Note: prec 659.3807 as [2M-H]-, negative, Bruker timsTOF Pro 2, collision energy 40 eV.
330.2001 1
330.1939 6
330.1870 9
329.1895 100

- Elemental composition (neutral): C19H26N2O3
